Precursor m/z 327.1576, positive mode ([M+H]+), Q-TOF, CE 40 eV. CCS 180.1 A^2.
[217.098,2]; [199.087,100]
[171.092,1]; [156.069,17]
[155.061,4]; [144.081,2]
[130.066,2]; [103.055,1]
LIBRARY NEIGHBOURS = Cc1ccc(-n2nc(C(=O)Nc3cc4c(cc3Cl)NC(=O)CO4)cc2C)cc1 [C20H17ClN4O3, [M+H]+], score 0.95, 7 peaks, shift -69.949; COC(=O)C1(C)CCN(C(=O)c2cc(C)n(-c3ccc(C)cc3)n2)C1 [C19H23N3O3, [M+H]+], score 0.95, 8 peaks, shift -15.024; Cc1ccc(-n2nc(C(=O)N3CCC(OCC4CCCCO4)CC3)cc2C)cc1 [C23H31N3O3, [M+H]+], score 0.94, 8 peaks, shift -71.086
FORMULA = C16H18N6O2
FRAGMENTS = 199.087 C12H11N2O+; 156.069 C10H8N2+; 155.061 C10H7N2+
SMILES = Cc1ccc(-n2nc(C(=O)N(C)Cc3n[nH]c(=O)[nH]3)cc2C)cc1
